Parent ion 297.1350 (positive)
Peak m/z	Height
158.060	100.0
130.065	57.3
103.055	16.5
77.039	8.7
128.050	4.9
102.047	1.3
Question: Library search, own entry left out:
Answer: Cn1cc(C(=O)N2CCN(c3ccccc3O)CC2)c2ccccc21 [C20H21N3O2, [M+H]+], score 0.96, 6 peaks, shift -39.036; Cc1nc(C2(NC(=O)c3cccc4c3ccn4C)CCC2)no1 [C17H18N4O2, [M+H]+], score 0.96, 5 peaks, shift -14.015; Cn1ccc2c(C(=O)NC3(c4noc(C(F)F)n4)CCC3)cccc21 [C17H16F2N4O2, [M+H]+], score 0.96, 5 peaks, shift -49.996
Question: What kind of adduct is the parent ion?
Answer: [M+H]+
Question: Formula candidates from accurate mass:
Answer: C16H16N4O2 (+1.3 ppm), C11H22FN2O4P (-8.1 ppm), C12H22ClFN2O3 (-8.7 ppm); 28 CHNOPSFCl formulas within 10 ppm
Question: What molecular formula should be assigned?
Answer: C16H16N4O2
Question: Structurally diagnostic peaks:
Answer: 77.039 = phenyl
Question: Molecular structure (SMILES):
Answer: n1(C)ccc2c(C(=O)NC(c3ncon3)C3CC3)cccc21
Question: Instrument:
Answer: Bruker timsTOF Pro 2
Question: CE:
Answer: 20/40/60 eV combined
Question: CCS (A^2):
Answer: 265.3
